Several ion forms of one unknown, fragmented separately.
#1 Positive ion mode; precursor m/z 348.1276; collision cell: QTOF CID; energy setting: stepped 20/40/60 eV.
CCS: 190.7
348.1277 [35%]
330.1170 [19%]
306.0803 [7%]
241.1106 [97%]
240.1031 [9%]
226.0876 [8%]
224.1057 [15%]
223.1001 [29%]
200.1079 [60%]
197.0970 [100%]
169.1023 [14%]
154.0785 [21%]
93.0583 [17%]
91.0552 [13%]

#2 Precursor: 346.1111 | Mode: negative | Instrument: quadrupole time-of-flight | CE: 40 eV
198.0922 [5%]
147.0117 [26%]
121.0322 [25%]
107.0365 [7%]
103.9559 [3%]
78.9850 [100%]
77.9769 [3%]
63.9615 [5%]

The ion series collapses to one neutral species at 347.1203 from 348.1276 as [M+H]+; 347.1184 from 346.1111 as [M-H]-.
Assigned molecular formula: C18H21NO4S. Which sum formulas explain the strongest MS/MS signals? from the [M-H]- precursor, 198.0922 C13H12NO-, 147.0117 C5H7O3S-, 121.0322 C4H9O2S-, 78.9850 CH3O2S-, 63.9615 O2S-. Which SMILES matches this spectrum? c1cc(Oc2cccc(C)c2)ccc1NC(=O)CS(=O)(=O)C(C)C.
